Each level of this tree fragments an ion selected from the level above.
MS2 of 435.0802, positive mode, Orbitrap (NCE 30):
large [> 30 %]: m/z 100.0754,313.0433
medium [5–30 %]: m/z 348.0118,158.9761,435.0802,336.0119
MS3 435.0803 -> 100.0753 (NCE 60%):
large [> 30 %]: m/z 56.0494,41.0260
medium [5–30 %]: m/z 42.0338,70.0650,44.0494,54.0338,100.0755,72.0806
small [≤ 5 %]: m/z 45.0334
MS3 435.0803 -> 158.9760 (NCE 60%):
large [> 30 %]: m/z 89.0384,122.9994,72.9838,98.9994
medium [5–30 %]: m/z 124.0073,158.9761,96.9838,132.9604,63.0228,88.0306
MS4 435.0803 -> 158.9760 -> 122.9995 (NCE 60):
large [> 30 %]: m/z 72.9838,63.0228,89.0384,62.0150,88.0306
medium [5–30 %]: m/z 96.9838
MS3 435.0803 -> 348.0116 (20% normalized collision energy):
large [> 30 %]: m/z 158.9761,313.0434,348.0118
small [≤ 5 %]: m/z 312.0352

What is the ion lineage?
C20H21Cl2N4OS+ -(C15H11Cl2N3S)-> C5H10NO+
C20H21Cl2N4OS+ -(C13H16N4OS)-> C7H5Cl2+ -(ClH)-> C7H4Cl+
C20H21Cl2N4OS+ -(C4H9NO)-> C16H12Cl2N3S+
Adduct	[M+H]+
Formula	C20H20Cl2N4OS
Smiles	Clc1cccc(Cl)c1CSc1nnc(CN2CCOCC2)n1-c1ccccc1
